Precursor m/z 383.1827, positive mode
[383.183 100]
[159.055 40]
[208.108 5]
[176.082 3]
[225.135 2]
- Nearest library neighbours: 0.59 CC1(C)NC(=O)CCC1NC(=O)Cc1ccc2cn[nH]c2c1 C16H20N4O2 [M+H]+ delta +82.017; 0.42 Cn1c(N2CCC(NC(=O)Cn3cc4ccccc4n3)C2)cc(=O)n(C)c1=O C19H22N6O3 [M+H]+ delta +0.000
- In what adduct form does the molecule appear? [M+H]+
- Give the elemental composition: C19H22N6O3
- Assign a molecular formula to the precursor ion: C19H23N6O3+
- Degrees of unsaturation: 12
- Inferred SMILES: n1(C)c(N2CCC(NC(=O)Cc3cn4ccccc4n3)C2)cc(=O)n(C)c1=O
- Instrument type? Orbitrap ID-X
- Energy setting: NCE 20%
